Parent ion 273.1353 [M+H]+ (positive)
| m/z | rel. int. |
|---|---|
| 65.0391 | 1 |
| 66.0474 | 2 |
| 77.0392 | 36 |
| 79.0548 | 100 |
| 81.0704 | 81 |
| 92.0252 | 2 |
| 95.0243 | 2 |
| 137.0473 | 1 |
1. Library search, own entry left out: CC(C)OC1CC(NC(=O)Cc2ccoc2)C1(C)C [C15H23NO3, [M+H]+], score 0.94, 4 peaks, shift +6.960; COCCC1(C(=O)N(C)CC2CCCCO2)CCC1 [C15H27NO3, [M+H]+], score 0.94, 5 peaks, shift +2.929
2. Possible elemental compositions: C14H16N4O2 (+2.6 ppm), C12H21N2O3P (-3.5 ppm), C11H20N4O2S (-9.8 ppm); 20 CHNOPSFCl formulas within 10 ppm
3. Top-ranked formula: C14H16N4O2
4. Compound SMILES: CCOc1cnc(-c2noc(C3CC=CCC3)n2)cn1
5. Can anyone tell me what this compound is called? 2-[5-(cyclohex-3-en-1-yl)-1,2,4-oxadiazol-3-yl]-5-ethoxypyrazine
6. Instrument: Bruker timsTOF Pro 2
7. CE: 60 eV
8. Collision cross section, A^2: 167.2
